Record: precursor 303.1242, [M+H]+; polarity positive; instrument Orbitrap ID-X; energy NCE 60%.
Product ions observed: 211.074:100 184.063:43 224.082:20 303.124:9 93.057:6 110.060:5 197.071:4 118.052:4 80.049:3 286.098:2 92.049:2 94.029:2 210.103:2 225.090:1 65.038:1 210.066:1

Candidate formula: C18H14N4O. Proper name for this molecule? 4-([1,3]oxazolo[4,5-b]pyridin-2-yl)-N-(pyridin-2-ylmethyl)aniline. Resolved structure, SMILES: c1ccc(CNc2ccc(-c3nc4ncccc4o3)cc2)nc1.
